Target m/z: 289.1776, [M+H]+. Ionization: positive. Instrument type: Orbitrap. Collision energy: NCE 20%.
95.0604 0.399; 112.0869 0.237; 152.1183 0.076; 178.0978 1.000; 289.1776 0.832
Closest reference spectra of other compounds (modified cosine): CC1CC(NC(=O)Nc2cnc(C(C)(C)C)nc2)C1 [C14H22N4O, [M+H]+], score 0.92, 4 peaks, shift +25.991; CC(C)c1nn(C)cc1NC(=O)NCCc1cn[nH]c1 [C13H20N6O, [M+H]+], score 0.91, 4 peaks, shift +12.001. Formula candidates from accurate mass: C14H20N6O (+1.6 ppm), C14H28N2S2 (+3.2 ppm), C12H25N4O2P (-4.1 ppm); 8 CHNOPSFCl formulas within 5 ppm. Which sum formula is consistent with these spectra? C14H20N6O. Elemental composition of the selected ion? C14H21N6O+. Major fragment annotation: 178.0978 C9H12N3O+; 152.1183 C8H14N3+; 112.0869 C5H10N3+; 95.0604 C5H7N2+. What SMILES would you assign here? Cn1cc(CNC(=O)Nc2cnc(C(C)(C)C)nc2)cn1.
